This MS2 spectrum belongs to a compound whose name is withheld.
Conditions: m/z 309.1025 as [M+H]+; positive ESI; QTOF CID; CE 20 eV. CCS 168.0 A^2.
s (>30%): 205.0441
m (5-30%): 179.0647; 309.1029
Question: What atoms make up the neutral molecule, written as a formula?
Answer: C13H16N4O3S
Question: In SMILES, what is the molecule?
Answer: Cc1nc(-c2cc(C(=O)NCC(O)C(N)=O)n(C)c2)cs1
